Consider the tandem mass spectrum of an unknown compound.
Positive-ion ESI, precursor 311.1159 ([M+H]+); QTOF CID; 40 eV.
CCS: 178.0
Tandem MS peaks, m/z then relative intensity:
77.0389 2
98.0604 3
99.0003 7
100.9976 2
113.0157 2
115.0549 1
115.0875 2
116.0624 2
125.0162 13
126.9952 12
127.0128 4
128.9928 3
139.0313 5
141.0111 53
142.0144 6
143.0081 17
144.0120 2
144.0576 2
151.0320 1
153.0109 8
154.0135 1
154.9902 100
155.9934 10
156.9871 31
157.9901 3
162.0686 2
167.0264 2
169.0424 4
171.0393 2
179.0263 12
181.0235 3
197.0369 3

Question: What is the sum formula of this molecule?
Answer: C15H19ClN2O3
Question: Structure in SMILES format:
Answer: CCCOc1ccc(Cl)cc1C(=O)NCC1CCC(=O)N1
